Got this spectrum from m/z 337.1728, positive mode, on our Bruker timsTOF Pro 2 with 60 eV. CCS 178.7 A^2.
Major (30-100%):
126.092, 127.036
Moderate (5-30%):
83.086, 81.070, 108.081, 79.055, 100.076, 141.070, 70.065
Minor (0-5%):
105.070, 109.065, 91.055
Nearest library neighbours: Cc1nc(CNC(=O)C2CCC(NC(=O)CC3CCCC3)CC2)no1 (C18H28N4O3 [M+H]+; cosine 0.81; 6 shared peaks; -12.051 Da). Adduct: [M+H]+. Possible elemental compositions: C18H22F2N2O2 (+1.8 ppm), C18H25FN2OS (-4.9 ppm), C20H29ClS (-6.9 ppm), C24H20N2 (+8.6 ppm); 40 CHNOPSFCl formulas within 10 ppm. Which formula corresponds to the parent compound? C18H22F2N2O2. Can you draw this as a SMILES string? O=C(Cc1cc(F)ccc1F)NC1CCCC(C(=O)NC2CC2)C1.
